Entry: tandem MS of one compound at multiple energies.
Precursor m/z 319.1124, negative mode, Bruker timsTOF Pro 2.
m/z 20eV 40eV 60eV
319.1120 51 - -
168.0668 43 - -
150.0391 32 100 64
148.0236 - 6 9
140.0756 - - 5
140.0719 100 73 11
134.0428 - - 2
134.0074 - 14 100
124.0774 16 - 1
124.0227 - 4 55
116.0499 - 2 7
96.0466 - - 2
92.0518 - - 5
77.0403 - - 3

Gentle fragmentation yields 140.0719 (C7H10NO2-) as the main ion, while stronger fragmentation makes 134.0074 (C7H4NS-) the main ion.
Adduct	[M-H]-
Fragments	168.0668 C8H10NO3-, 150.0391 C8H8NS-, 140.0719 C7H10NO2-, 134.0074 C7H4NS-, 124.0774 C7H10NO-, 124.0227 C6H6NS-
Formula	C16H20N2O3S
Smiles	O=C(O)C1CCCN(CC(=O)N2CCSc3ccccc32)C1
Name	1-[2-(3,4-dihydro-2H-1,4-benzothiazin-4-yl)-2-oxoethyl]piperidine-3-carboxylic acid
